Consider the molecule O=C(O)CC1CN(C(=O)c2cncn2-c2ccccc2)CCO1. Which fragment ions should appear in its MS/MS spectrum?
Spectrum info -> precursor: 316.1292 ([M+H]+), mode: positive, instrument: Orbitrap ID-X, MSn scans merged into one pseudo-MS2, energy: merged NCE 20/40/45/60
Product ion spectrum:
> 30 %: 89.0386, 116.0494, 171.0554 [C10H7N2O+], 189.0658, 316.1288 [C16H18N3O4+]. 5–30 %: 63.0229, 77.0386 [C6H5+], 88.0392 [C3H6NO2+], 95.0491 [C6H7O+], 143.0604 [C9H7N2+], 145.0760 [C9H9N2+]. ≤ 5 %: 85.0283 [C4H5O2+].
